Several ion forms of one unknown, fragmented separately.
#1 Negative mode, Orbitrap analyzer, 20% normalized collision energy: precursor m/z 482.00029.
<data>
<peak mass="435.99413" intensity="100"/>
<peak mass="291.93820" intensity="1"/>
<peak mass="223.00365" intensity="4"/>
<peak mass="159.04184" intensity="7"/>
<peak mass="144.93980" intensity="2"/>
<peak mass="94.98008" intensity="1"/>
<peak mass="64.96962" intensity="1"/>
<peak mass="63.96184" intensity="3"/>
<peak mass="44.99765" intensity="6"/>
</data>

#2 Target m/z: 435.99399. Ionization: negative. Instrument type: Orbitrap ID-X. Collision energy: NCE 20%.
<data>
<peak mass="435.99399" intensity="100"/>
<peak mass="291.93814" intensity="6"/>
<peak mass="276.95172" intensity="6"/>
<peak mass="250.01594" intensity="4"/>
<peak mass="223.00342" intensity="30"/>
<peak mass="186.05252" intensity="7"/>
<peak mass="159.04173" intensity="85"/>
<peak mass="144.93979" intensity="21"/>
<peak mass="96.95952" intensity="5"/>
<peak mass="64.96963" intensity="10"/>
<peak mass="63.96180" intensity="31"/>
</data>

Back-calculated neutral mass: 437.0021 from 482.00029 as [M+HCOO]-; 437.0013 from 435.99399 as [M-H]-.
Molecular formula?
C15H15BrF3N3O2S
Main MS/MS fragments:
from the [M+HCOO]- precursor, 435.99413 C15H14BrF3N3O2S-
Compound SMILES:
O=S(=O)(Cc1ccc(C(F)(F)F)cc1)N1CC(Cn2cc(Br)cn2)C1
